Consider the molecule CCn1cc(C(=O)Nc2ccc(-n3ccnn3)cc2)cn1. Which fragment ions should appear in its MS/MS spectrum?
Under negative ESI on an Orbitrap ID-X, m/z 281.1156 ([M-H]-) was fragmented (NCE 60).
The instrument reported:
mass/charge: 67.0296 157.0399 131.0610 130.0529 41.9981
rel_int: 100 66 43 34 28
ion: [C3H3N2-] - - - [CNO-]
